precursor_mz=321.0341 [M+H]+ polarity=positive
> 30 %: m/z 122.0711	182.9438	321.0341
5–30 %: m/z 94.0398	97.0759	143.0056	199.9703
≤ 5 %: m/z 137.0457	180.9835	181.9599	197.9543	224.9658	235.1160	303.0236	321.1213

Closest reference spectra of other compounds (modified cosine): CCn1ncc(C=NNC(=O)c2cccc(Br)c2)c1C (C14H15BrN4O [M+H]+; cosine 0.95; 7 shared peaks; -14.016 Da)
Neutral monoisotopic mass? 320.0273
Elemental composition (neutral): C13H13BrN4O
Exercise: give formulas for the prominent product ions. 199.9703 C7H7BrNO+, 182.9438 C7H4BrO+, 122.0711 C6H8N3+, 97.0759 C5H9N2+, 94.0398 C4H4N3+
Substructures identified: amide, benzene ring, pyrazole, aryl bromide
Top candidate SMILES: CCn1cc(C=NNC(=O)c2ccc(Br)cc2)cn1
Name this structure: 4-bromo-N'-[(1-ethyl-1H-pyrazol-4-yl)methylene]benzohydrazide
Which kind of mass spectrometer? Orbitrap ID-X
CE: NCE 20
